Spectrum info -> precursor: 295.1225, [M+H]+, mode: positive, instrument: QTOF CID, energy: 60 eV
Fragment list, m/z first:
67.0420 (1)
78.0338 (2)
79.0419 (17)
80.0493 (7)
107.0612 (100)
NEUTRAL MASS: 294.1150
FRAGMENTS: 107.0612 C6H7N2+, 80.0493 C5H6N+, 79.0419 C5H5N+
FORMULA: C13H18N4O2S
RDBE: 7
GROUPS: aniline nitrogen; sulfonamide; pyridine; pyrazole
SMILES: CCn1nc(C)c(S(=O)(=O)N(C)c2cccnc2)c1C
